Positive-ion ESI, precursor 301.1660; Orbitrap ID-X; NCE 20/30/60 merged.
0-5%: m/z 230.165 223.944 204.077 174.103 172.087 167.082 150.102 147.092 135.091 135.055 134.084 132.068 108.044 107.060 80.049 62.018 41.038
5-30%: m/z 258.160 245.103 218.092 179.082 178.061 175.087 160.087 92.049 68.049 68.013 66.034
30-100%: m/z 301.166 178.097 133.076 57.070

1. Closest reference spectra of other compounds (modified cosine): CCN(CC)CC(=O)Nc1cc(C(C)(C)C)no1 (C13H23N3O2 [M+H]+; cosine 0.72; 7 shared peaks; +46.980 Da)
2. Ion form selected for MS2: [M+H]+
3. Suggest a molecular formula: C16H20N4O2
4. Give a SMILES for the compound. Cc1cc(C(=O)Nc2cc(C(C)(C)C)no2)nc(C2CC2)n1
5. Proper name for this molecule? N-(3-Tert-butyl-1,2-oxazol-5-yl)-2-cyclopropyl-6-methylpyrimidine-4-carboxamide
